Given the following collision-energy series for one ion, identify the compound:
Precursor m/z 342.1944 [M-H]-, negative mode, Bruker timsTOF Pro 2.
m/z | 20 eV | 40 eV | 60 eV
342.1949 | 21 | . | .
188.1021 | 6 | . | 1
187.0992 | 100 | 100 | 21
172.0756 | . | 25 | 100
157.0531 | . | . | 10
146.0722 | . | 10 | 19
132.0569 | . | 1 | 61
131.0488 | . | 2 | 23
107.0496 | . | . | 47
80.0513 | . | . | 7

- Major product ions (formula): 187.0992 C10H11N4-; 146.0722 C8H8N3-; 132.0569 C7H6N3-; 107.0496 C7H7O-
- Proposed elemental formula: C18H25N5O2
- Name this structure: 3-[6-(3,5-dimethyl-1H-pyrazol-1-yl)pyridin-3-yl]-1-[2-(oxan-2-yl)ethyl]urea
- Write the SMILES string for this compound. Cc1cc(C)n(-c2ccc(NC(=O)NCCC3CCCCO3)cn2)n1
